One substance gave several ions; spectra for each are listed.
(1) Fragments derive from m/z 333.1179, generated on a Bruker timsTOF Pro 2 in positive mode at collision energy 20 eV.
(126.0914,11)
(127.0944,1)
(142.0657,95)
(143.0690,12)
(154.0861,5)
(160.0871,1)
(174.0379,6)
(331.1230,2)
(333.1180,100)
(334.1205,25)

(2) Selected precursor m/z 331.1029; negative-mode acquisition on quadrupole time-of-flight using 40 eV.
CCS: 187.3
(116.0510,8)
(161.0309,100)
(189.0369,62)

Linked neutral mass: 332.1106 from 333.1179 as [M+H]+, 332.1102 from 331.1029 as [M-H]-
1. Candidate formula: C19H16N4S
2. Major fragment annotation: from the [M-H]- precursor, 189.0369 C9H7N3S-
3. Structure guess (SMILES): Cc1ccc(-c2nnc(SCc3cccc4cccnc34)[nH]2)cc1
4. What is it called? 8-({[5-(4-methylphenyl)-4H-1,2,4-triazol-3-yl]sulfanyl}methyl)quinoline
